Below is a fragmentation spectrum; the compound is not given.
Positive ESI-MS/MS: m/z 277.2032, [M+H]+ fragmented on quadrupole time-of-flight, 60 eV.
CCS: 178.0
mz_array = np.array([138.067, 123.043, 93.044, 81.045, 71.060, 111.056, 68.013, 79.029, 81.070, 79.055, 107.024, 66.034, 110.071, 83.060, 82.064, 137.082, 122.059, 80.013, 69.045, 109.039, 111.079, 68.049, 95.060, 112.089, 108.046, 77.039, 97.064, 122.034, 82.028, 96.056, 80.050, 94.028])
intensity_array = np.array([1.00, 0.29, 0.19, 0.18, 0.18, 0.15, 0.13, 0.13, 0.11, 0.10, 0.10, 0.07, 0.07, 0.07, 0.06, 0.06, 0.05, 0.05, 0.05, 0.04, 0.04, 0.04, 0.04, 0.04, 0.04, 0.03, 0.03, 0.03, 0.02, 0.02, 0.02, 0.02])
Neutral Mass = 276.1950
Precursor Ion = C15H25N4O+
Fragments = 138.067 C6H8N3O+; 123.043 C5H5N3O+; 93.044 C5H5N2+
Formula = C15H24N4O
Rdbe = 6
Groups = amide; aniline nitrogen; pyrazole
Smiles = n1(C)nc(C)c(C(=O)NC2CC2C2CCCCC2)c1N
